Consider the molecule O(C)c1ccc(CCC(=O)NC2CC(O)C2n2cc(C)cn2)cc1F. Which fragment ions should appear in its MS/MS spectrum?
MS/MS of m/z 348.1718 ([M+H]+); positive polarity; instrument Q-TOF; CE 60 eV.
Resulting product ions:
# m/z	relative abundance	Annotation
68.050	4	C4H6N+
69.034	7	C4H5O+
77.039	13
83.061	36	C4H7N2+
91.055	3	C7H7+
95.061	4	C5H7N2+
96.037	5	C6H5F+
96.068	2	C5H8N2+
105.034	11	C7H5O+
109.045	5	C7H6F+
124.032	3
125.072	4
138.048	2
139.056	100	C8H8FO+
